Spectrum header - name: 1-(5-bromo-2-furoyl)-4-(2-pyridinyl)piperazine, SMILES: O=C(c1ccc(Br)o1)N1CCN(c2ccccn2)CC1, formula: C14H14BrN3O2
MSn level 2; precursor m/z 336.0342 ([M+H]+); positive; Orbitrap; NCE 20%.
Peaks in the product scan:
    121.0761:7 <C7H9N2+>
    172.9238:4 <C5H2BrO2+>
    190.0976:15 <C10H12N3O+>
    215.9657:13 <C7H7BrNO2+>
    292.9927:4 <C12H10BrN2O2+>
    336.0342:100 <C14H15BrN3O2+>
